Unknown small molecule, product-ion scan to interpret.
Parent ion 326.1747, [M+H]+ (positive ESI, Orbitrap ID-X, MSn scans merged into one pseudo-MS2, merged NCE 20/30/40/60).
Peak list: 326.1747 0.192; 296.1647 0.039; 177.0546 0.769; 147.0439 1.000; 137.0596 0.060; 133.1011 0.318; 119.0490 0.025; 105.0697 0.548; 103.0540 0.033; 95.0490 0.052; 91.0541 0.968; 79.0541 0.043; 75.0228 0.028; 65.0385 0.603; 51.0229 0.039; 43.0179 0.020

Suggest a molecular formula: C20H23NO3. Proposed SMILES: CCc1ccc(CCNC(=O)c2ccc(C3(O)COC3)cc2)cc1.
